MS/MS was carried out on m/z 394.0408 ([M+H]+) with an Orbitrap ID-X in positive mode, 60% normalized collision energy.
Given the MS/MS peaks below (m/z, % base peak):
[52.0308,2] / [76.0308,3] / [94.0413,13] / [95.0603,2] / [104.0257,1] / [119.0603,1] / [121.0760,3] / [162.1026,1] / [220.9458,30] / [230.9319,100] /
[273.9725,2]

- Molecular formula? C16H16IN3O
- Canonical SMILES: Ic1cccc(C(=O)N2CCN(c3ccccn3)CC2)c1
